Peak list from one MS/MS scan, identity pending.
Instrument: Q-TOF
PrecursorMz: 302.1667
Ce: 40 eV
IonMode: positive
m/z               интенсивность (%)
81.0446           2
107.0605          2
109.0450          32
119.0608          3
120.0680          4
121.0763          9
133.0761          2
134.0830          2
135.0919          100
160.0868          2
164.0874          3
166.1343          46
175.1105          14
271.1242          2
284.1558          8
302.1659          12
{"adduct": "[M+H]+", "fragments": "284.1558 C17H19FN3+, 166.1343 C9H16N3+, 135.0919 C8H11N2+, 121.0763 C7H9N2+, 120.0680 C7H8N2+, 109.0450 C7H6F+", "neutral_losses": "H2O (water) to 284.1558", "formula": "C17H20FN3O", "groups": "amide, benzene ring, imidazole, aryl fluoride", "smiles": "CN(CC1CCn2ccnc2C1)C(=O)Cc1ccc(F)cc1"}
